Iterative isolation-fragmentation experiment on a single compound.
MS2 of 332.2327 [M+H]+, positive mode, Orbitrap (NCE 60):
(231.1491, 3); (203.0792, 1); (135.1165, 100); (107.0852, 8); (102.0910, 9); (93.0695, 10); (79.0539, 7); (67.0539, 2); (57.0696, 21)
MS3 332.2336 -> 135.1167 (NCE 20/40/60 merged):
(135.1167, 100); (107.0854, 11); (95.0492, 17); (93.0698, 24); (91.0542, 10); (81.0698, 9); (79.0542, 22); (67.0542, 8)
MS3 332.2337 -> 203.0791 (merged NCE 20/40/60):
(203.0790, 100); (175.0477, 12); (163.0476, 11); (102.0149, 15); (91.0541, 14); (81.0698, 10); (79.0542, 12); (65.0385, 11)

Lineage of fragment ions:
C19H30N3O2+ -(C9H15N3O2)-> C10H15+
Question: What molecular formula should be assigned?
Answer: C19H29N3O2
Question: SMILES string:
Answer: CC(C)(C)C(=O)NCCc1nc(C23CC4CC(CC(C4)C2)C3)no1
